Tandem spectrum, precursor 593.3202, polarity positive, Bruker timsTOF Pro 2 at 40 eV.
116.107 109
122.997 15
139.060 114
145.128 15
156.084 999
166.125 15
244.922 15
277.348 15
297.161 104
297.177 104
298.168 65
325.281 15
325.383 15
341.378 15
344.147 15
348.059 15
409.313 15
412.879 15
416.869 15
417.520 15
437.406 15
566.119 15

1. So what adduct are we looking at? [2M+H]+
2. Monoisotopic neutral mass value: 296.1558
3. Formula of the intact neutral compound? C15H24N2O2S
4. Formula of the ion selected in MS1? C30H49N4O4S2+
5. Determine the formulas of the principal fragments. 156.084 C8H14NS+; 116.107 C6H14NO+
6. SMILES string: CC(CNC(=O)NC1CCC(O)CC1)Cc1cccs1
